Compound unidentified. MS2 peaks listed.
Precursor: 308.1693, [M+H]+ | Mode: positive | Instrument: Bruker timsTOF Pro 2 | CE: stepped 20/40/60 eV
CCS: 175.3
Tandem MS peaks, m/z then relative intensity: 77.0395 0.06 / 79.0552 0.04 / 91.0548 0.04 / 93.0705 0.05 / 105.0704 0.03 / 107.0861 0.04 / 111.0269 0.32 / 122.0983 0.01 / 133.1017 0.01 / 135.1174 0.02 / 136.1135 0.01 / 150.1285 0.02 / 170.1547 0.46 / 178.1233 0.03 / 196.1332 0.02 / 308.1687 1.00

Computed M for [M+H]+: 308.1693 - 1.0073 = 307.1620
Formula: C17H25NO2S, +4.6 ppm, RDBE 6 (one of 16 candidates at 10 ppm).
Product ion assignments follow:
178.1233 C11H16NO+, loss of C6H10OS
170.1547 C10H20NO+, loss of C7H6OS
111.0269 C6H7S+, loss of C11H19NO2
107.0861 C8H11+, loss of C9H15NO2S
93.0705 C7H9+, loss of C10H17NO2S
91.0548 C7H7+, loss of C10H19NO2S
79.0552 C6H7+, loss of C11H19NO2S
77.0395 C6H5+, loss of C11H21NO2S
Substructures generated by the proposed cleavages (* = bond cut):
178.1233 *C(=O)N1CCC2(CCC(*)CC2)CC1
170.1547 *N1CCC2(CCC(O)CC2)CC1
111.0269 *C(C)c1ccsc1
Taken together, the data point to 1-{9-hydroxy-3-azaspiro[5.5]undecan-3-yl}-2-(thiophen-3-yl)propan-1-one (C17H25NO2S; CC(C(=O)N1CCC2(CCC(O)CC2)CC1)c1ccsc1).
